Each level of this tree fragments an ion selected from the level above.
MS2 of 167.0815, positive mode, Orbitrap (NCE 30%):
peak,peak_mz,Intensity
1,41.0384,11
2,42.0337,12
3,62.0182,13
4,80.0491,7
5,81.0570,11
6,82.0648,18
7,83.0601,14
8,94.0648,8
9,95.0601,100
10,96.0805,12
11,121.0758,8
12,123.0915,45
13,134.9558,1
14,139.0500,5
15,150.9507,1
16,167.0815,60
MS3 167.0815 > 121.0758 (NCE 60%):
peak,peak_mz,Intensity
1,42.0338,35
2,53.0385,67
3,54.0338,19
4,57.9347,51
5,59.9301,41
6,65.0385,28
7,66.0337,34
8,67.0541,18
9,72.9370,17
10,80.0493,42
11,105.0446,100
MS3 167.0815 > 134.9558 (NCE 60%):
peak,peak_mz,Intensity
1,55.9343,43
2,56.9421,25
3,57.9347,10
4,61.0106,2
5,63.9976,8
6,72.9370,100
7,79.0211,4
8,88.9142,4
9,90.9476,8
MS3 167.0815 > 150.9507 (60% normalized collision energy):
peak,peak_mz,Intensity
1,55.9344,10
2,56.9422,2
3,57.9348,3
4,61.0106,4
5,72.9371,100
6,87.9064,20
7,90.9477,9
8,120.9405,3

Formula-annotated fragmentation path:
C8H11N2O2+ -(CH2O2)-> C7H9N2+
1. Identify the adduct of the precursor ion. [M+H]+
2. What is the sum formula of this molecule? C8H10N2O2
3. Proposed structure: Cn1ncc(C2CC2)c1C(=O)O
4. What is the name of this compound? 4-cyclopropyl-1-methyl-1H-pyrazole-5-carboxylic acid
